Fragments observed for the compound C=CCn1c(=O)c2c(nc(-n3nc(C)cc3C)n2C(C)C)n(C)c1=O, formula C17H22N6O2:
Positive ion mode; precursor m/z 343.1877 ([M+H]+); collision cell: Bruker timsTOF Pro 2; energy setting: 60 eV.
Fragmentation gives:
strong [over 30%]: 107.061,134.072,149.083,163.099. medium [5 to 30%]: 80.050,95.062,96.069,97.076,108.068,121.064,122.072,150.067,172.075,173.082,174.080,189.102.
Collision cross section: 185.9
